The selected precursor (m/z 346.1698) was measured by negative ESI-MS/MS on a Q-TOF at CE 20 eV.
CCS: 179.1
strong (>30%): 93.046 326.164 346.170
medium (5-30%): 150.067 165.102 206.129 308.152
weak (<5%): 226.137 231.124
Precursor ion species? [M-H]-. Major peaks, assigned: 326.164 C17H20N5O2-; 150.067 C7H8N3O-; 93.046 C5H5N2-. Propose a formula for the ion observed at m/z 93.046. C5H5N2-. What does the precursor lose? FH (hydrogen fluoride) to 326.164. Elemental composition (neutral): C17H22FN5O2. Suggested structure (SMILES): Cc1cc(CN2CC(F)CC2CN(C)C(=O)Nc2cccnc2)on1.
